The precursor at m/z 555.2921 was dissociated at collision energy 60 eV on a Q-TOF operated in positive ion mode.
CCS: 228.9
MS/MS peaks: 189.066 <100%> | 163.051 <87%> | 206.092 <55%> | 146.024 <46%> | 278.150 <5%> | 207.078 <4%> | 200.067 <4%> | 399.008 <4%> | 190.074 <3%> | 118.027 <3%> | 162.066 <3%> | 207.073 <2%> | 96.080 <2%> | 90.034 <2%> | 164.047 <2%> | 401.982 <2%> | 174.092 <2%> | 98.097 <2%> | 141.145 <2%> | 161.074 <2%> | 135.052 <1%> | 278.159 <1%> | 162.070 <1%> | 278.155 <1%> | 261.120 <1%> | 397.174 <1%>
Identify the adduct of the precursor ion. [2M+H]+
Formula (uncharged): C14H19N3O3
Fragment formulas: 206.092 C10H12N3O2+, 189.066 C10H9N2O2+, 163.051 C8H7N2O2+
Tentative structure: CC1(C)COCCN1C(=O)c1cccc(NC(N)=O)c1
Can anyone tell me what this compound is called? [3-(3,3-dimethylmorpholine-4-carbonyl)phenyl]urea
